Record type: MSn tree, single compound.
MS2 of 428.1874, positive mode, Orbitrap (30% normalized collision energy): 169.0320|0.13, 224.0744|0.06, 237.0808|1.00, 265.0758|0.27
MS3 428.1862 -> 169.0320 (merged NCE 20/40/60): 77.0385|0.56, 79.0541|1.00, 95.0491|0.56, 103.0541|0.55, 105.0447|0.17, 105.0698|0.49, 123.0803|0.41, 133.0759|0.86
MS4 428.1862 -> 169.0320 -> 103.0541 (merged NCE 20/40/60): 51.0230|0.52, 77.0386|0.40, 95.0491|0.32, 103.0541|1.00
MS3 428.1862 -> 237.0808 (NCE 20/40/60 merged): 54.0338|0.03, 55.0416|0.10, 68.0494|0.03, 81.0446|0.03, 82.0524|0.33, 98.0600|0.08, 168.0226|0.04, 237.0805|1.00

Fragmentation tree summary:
C20H26N7O2S+ -(C10H13N3O)-> C10H13N4OS+
ADDUCT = [M+H]+
FORMULA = C20H25N7O2S
SMILES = O=C(C1CCCN1c1nnc(N2CCCC2=O)s1)N1CCN(c2ccccn2)CC1
